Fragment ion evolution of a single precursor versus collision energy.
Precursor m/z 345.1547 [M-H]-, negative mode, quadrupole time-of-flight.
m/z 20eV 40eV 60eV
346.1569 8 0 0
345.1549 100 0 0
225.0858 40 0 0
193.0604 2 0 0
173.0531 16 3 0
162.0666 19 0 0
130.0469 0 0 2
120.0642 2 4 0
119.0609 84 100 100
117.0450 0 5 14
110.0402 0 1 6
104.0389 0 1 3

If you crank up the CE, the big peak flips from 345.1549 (C15H20F3N4O2-) to 119.0609 (C7H7N2-).
{"fragments": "225.0858 C8H12F3N2O2-; 173.0531 C7H7F2N2O-; 162.0666 C8H8N3O-; 119.0609 C7H7N2-; 117.0450 C7H5N2-", "formula": "C15H21F3N4O2", "smiles": "COC1(C(F)(F)F)CCN(C(=O)NC2CCCc3cn[nH]c32)CC1"}
